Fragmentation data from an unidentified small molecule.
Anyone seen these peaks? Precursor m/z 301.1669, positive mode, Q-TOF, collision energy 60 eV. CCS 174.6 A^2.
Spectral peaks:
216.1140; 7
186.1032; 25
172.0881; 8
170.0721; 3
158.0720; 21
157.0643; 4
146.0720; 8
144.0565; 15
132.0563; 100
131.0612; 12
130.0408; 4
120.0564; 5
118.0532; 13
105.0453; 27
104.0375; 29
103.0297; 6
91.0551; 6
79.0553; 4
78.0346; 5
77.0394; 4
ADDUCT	[M+H]+
FORMULA	C16H20N4O2
SMILES	N#Cc1cc(N2CCC(C3OCCC3C(N)=O)CC2)ccn1
